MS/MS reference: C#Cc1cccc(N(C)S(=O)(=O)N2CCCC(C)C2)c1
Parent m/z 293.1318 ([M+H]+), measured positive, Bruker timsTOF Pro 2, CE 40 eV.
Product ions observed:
strong (>30%): 103.055 [C8H7+] 130.066 [C9H8N+]
medium (5-30%): 75.023 [C6H3+] 77.039 [C6H5+] 84.081 [C5H10N+] 98.097 [C6H12N+] 101.039 [C8H5+] 102.047 [C8H6+]
